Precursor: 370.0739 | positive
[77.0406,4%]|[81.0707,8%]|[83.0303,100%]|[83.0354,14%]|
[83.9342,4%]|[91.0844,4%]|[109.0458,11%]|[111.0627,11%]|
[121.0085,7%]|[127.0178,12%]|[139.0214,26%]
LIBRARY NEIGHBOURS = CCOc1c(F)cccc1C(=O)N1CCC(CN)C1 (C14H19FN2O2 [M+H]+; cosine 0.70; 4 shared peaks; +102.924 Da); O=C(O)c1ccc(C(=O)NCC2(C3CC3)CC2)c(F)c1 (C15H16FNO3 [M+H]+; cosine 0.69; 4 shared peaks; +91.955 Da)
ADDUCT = [M+H]+
CANDIDATE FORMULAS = C14H15F4NO4S (+2.3 ppm), C12H12F5N5OS (-4.5 ppm), C14H13ClFN5O4 (+7.1 ppm); 139 CHNOPSFCl formulas within 10 ppm
FORMULA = C14H15F4NO4S
FRAGMENTS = 121.0085 C7H2FO+, 81.0707 C6H9+
SMILES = O=C(O)c1ccc(S(=O)(=O)NC2CCCCC2C(F)(F)F)c(F)c1
INSTRUMENT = Bruker timsTOF Pro 2
COLLISION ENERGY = 60 eV
CCS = 172.1
